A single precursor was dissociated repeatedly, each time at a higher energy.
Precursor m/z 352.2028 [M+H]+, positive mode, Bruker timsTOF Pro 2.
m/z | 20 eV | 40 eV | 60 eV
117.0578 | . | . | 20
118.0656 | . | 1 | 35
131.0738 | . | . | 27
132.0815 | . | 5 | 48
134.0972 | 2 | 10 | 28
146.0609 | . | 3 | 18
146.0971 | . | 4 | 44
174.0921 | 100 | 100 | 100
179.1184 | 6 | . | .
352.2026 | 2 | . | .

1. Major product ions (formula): 174.0921 C11H12NO+; 146.0971 C10H12N+; 146.0609 C9H8NO+; 134.0972 C9H12N+; 132.0815 C9H10N+; 131.0738 C9H9N+; 118.0656 C8H8N+; 117.0578 C8H7N+
2. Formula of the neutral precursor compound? C21H25N3O2
3. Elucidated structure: CCCC(C(=O)NC(C)c1ccc2c(c1)CCC(=O)N2)c1ccccn1
